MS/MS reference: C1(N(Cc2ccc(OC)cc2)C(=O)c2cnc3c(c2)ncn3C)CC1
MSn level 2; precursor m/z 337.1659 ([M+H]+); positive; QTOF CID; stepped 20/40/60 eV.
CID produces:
105.045 26
106.051 23
121.065 299
132.056 107
133.064 668
146.072 25
147.079 98
161.095 96
162.066 25
188.081 69
201.078 232
215.093 42
337.167 999
